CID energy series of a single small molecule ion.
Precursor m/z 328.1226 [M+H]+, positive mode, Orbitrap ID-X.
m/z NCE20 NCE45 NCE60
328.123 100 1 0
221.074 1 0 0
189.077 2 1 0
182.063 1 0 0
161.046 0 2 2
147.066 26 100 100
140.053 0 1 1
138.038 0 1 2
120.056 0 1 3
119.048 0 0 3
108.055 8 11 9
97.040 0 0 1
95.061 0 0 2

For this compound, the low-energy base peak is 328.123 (C16H18N5OS+) and the high-energy base peak is 147.066 (C7H7N4+).
1. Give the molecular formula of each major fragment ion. 147.066 C7H7N4+
2. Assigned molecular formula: C16H17N5OS
3. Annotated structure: CSc1ccc(NC(=O)CCNc2cnc3cnccn23)cc1
4. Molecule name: 3-({IMIDAZO[1,2-A]PYRAZIN-3-YL}AMINO)-N-[4-(METHYLSULFANYL)PHENYL]PROPANAMIDE
